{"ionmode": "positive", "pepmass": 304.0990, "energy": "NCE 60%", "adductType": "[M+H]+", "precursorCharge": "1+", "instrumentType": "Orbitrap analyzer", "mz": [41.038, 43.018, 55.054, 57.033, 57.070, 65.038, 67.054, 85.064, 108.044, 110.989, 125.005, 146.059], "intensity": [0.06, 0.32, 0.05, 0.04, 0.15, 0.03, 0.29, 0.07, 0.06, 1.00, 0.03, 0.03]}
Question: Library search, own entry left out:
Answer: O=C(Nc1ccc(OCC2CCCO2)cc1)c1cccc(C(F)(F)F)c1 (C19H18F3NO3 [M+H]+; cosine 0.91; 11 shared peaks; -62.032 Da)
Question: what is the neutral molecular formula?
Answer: C16H17NO3S
Question: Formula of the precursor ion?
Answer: C16H18NO3S+
Question: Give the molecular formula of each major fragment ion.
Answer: 110.989 C5H3OS+; 108.044 C6H6NO+; 85.064 C5H9O+; 67.054 C5H7+; 57.070 C4H9+; 55.054 C4H7+; 43.018 C2H3O+; 41.038 C3H5+
Question: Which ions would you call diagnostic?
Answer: 57.070 = butyl cation
Question: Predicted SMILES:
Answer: O=C(Nc1ccc(OCC2CCCO2)cc1)c1cccs1
